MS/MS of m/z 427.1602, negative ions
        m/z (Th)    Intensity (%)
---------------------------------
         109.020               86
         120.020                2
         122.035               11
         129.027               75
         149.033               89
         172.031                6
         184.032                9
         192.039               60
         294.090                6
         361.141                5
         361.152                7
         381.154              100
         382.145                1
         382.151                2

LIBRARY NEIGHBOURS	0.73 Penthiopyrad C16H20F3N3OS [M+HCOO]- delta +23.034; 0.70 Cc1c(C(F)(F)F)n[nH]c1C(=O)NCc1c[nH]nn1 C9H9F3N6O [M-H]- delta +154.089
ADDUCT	[M+HCOO]-
FORMULA	C18H21F3N4O2
FRAGMENTS	381.154 C18H20F3N4O2-, 192.039 C6H5F3N3O-, 149.033 C5H4F3N2-, 129.027 C5H3F2N2-, 109.020 C5H2FN2-
SMILES	O=C(NCC(c1ccccc1)N1CCOCC1)c1cnn(CC(F)(F)F)c1
INSTRUMENT	Bruker timsTOF Pro 2
COLLISION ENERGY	40 eV
CCS	198.5
